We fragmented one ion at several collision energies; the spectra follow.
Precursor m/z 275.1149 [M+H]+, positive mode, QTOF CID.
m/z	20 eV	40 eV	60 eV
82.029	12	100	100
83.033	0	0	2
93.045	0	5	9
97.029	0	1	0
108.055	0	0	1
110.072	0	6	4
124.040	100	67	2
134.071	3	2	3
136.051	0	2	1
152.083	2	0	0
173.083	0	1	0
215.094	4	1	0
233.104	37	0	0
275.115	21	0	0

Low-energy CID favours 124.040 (C6H6NO2+), whereas high-energy CID favours 82.029 (C4H4NO+).
Q: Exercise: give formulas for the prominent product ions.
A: 233.104 C11H13N4O2+; 124.040 C6H6NO2+; 82.029 C4H4NO+
Q: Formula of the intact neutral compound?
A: C13H14N4O3
Q: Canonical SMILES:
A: CC(=O)Nc1cccnc1NC(=O)c1c(C)noc1C
Q: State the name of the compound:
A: N-(3-acetamidopyridin-2-yl)-3,5-dimethyl-1,2-oxazole-4-carboxamide
